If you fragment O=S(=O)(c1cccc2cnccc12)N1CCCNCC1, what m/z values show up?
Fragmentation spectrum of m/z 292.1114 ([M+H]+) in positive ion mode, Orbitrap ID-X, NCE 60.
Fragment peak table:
mz = np.array([44.0493, 58.0649, 68.0492, 70.0648, 85.0757, 99.0914, 129.0571, 146.0599])
height = np.array([17, 25, 35, 37, 16, 100, 12, 22])
label = ["C2H6N+", "C3H8N+", "C4H6N+", "C4H8N+", "C4H9N2+", "C5H11N2+", "C9H7N+", ""]
